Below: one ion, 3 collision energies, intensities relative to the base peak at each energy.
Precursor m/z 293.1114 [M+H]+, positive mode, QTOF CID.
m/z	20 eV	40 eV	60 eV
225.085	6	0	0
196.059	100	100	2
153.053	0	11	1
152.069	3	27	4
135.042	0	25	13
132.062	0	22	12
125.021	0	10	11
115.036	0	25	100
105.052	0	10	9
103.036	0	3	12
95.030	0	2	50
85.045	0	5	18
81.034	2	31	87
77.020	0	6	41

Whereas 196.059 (C7H9F3NO2+) is the most intense fragment under gentle conditions, 115.036 (C3H6F3O+) prevails under harsh ones.
Fragments: 196.059 C7H9F3NO2+, 153.053 C6H8F3O+, 152.069 C6H9F3N+, 135.042 C6H6F3+, 132.062 C6H8F2N+, 125.021 C4H4F3O+, 115.036 C3H6F3O+, 105.052 C5H7F2+
Formula: C12H15F3N2O3
Smiles: O=C(NCc1ccco1)N1CCC(O)(C(F)(F)F)CC1
